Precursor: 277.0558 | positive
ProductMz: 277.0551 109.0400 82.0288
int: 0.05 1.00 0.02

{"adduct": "[M+H]+", "formula": "C12H9FN4OS", "fragments": "109.0400 C5H5N2O+", "rdbe": "10", "smiles": "Cn1cc(C(=O)Nc2nc3ccc(F)cc3s2)cn1", "name": "N-(6-fluoro-1,3-benzothiazol-2-yl)-1-methyl-1H-pyrazole-4-carboxamide", "instrument": "Bruker timsTOF Pro 2", "collision_energy": "stepped 20/40/60 eV", "ccs": "158.7"}
